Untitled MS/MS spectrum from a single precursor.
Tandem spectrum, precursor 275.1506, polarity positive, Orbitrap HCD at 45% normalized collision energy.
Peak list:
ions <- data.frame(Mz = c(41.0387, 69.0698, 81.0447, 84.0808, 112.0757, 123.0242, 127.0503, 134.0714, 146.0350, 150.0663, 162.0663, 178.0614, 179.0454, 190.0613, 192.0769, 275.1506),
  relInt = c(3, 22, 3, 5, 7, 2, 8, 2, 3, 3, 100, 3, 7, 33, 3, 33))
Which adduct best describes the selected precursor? [M+H]+. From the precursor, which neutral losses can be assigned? C5H11N (piperidine) to 190.0613. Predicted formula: C14H18N4O2. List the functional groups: amide; methoxy; piperidine; imidazole. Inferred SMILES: COc1ccc2nc(C)c(C(=O)N3CCCCC3)n2n1.
